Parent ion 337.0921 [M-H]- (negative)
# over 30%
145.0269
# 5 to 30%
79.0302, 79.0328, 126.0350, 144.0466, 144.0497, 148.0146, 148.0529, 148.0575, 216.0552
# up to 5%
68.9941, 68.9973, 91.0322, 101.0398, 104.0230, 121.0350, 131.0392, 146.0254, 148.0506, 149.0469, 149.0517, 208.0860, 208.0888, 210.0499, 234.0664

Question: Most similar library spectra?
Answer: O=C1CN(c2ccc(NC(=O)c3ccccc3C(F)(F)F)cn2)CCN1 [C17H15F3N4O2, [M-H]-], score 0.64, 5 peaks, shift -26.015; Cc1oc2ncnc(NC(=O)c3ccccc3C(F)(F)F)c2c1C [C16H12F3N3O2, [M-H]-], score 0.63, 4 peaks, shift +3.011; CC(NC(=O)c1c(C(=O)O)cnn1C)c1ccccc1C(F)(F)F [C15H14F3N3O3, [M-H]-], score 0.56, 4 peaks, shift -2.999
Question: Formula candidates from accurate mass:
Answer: C15H13F3N4O2 (+0.9 ppm), C11H18F4O7 (+1.5 ppm), C12H19F5O3S (+5.5 ppm), C18H20F2S2 (+5.7 ppm), C10H20F2O10 (-9.1 ppm); 88 CHNOPSFCl formulas within 10 ppm
Question: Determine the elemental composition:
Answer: C15H13F3N4O2
Question: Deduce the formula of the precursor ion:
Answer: C15H12F3N4O2-
Question: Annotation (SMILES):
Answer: CC(NC(=O)c1nccnc1C(N)=O)c1ccccc1C(F)(F)F
Question: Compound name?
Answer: N2-{1-[2-(trifluoromethyl)phenyl]ethyl}pyrazine-2,3-dicarboxamide
Question: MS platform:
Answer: Bruker timsTOF Pro 2
Question: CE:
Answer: 60 eV
Question: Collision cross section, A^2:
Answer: 172.7
